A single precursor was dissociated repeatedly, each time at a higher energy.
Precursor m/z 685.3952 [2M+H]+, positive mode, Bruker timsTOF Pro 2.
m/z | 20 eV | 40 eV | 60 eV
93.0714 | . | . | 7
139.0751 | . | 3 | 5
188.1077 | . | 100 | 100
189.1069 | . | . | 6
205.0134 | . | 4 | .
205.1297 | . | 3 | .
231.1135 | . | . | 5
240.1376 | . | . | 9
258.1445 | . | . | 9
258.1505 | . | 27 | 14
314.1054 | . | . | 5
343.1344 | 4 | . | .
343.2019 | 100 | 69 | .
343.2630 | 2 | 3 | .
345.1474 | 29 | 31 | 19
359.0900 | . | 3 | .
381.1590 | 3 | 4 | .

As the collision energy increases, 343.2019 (C20H27N2O3+) gives way to 188.1077 (C12H14NO+) as the dominant ion.
fragments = 343.2019 C20H27N2O3+, 258.1505 C16H20NO2+, 188.1077 C12H14NO+
formula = C20H26N2O3
smiles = O=C(NCc1ccc(CN2CCCC2=O)cc1)C1CC12CCOCC2
